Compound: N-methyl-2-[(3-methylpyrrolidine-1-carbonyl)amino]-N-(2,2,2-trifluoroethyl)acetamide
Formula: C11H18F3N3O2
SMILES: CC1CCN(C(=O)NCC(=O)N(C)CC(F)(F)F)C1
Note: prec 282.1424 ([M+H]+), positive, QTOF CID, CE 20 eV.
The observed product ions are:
169.098 , 1.00 (C8H13N2O2+)
112.076 , 0.56 (C6H10NO+)
141.103 , 0.35 (C7H13N2O+)
197.054 , 0.03 (C6H8F3N2O2+)
282.142 , 0.03 (C11H19F3N3O2+)
Ion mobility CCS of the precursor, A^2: 159.8
